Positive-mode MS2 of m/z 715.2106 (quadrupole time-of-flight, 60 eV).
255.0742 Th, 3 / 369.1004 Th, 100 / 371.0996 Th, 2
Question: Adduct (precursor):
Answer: [2M+Na]+
Question: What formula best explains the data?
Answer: C16H18N4O3S
Question: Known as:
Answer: 4-{2-[methyl(phenyl)amino]-1,3-thiazole-4-carbonyl}morpholine-2-carboxamide
Question: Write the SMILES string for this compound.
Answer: c1(C(=O)N2CCOC(C(N)=O)C2)csc(N(C)c2ccccc2)n1
